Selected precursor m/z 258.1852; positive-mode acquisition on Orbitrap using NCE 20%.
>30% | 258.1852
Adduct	[M+H]+
Candidate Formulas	C17H23NO (-0.2 ppm), C7H21F2N7O (+1.4 ppm), C14H24FNO2 (-4.6 ppm), C12H23F4N (+4.9 ppm)
Formula	C17H23NO
